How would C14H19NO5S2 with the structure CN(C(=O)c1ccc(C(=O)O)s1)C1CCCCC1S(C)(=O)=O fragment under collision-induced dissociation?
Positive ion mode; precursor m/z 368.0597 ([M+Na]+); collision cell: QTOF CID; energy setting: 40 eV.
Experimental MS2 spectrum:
107.086	0.18
110.991	1.00 = C5H3OS+
154.980	0.78 = C6H3O3S+
186.023	0.10 = C7H8NO3S+
187.025	0.23
192.004	0.18
206.094	0.19
244.075	0.31 = C12H15NNaOS+
245.083	0.39
262.087	0.22 = C12H17NNaO2S+
266.079	0.20
268.082	0.28
CCS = 184.7
